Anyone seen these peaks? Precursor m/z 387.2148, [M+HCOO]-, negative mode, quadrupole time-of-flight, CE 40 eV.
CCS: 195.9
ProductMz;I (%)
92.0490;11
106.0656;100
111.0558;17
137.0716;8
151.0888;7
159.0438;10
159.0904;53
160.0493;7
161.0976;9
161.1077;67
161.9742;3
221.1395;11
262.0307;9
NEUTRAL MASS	342.2168
FORMULA	C18H26N6O
FRAGMENTS	221.1395 C11H17N4O-; 161.1077 C10H13N2-; 111.0558 C5H7N2O-; 106.0656 C7H8N-; 92.0490 C6H6N-
SMILES	c1(N2CCN(C(=O)C(C)n3nnnc3C(C)(C)C)CC2)ccccc1
